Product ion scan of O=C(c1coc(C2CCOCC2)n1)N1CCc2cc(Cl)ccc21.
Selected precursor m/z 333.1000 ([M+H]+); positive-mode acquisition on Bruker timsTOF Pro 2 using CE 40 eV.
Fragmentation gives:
mass_to_charge = [67.054, 77.039, 79.054, 82.066, 85.065, 94.066, 95.049, 96.081, 106.065, 107.050, 122.060, 123.068, 124.076, 134.060, 150.055, 151.063, 152.071, 162.056, 180.066];
height = [0.034, 0.039, 0.076, 0.044, 0.040, 0.264, 0.038, 0.175, 0.187, 0.045, 0.210, 0.098, 0.212, 0.174, 0.408, 0.115, 0.392, 0.151, 1.000];
ion = ["C5H7+", "C6H5+", "", "C5H8N+", "C5H9O+", "C6H8N+", "", "C6H10N+", "C7H8N+", "C7H7O+", "C7H8NO+", "", "C7H10NO+", "C8H8NO+", "C8H8NO2+", "", "C8H10NO2+", "C9H8NO2+", "C9H10NO3+"]
CCS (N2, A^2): 180.4
